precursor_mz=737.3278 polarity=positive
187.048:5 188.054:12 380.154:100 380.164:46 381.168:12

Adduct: [2M+Na]+
Neutral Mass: 357.1689
Formula: C19H23N3O4
Precursor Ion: C38H46N6NaO8+
Smiles: Cc1cc(=O)n(C)cc1NC(=O)NC(CCC(=O)O)Cc1ccccc1
Instrument: Bruker timsTOF Pro 2
Collision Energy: 40 eV
Ccs: 260.5
